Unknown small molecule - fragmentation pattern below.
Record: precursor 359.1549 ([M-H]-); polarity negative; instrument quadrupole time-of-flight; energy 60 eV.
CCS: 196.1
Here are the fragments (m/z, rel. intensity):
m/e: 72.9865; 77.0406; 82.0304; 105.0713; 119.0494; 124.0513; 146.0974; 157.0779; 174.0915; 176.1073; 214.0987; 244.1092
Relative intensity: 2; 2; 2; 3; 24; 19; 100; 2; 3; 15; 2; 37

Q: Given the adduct [M-H]-, what is the neutral mass? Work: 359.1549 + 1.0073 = 360.1622 Da.
How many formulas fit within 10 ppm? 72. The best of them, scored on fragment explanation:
C18H24N4O2S +0.5 ppm, 100%
C17H26ClFN2O3 +1.6 ppm, 100%
C13H25ClN8S +2.9 ppm, 100%
C20H25ClN2O2 +4.8 ppm, 100%
C19H25N2O3P +5.3 ppm, 100%
Fragment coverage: C18H24N4O2S equals C13H25ClN8S. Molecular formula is C18H24N4O2S (+0.5 ppm, RDBE 9).
Major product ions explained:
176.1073 C11H14NO-, loss of C7H9N3OS
146.0974 C10H12N-, loss of C8H11N3O2S
119.0494 C8H7O-, loss of C10H16N4OS
Best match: CCCCc1nnc(NC(=O)N2CCOC(C)(c3ccccc3)C2)s1 [C18H24N4O2S]
